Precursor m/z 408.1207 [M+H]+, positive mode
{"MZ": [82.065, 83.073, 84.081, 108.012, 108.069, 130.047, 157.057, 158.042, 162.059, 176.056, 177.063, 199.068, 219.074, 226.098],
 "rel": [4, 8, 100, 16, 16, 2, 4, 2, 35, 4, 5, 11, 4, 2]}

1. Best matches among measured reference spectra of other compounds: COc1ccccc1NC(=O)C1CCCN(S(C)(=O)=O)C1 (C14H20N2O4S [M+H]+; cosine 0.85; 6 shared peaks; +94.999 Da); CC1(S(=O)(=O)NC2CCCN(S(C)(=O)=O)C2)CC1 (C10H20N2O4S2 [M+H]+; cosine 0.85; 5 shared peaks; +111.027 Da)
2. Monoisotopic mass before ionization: 407.1127
3. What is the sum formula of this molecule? C16H20F3N3O4S
4. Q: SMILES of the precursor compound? CC(=O)Nc1ccc(NC(=O)C2CCCN(S(C)(=O)=O)C2)c(C(F)(F)F)c1
5. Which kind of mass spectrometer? Bruker timsTOF Pro 2
6. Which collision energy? 60 eV
7. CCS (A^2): 188.2
